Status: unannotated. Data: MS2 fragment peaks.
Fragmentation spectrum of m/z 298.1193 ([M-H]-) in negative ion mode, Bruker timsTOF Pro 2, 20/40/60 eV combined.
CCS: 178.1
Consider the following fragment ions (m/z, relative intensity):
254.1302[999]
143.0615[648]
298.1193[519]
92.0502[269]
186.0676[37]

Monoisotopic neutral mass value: 299.1270. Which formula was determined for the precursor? C16H16N3O3-. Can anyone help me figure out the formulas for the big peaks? 254.1302 C15H16N3O-, 143.0615 C9H7N2-, 92.0502 C6H6N-. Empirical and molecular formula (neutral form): C16H17N3O3. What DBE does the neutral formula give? 10. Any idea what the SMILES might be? O=C(O)C1CCCN(C(=O)c2cncn2-c2ccccc2)C1.
